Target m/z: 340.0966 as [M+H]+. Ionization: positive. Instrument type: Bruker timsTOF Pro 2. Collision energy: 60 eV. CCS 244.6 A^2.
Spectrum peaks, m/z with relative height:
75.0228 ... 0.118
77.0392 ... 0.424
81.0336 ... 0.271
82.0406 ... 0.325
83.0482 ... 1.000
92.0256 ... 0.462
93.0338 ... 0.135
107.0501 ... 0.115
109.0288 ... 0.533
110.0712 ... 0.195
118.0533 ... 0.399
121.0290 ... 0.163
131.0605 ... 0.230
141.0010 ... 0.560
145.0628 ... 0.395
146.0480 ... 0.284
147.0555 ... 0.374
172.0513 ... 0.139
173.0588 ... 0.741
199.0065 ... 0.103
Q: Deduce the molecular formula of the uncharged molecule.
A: C14H17N3O5S
Q: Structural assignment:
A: CC(C)n1ccc(NS(=O)(=O)c2ccc(OCC(=O)O)cc2)n1
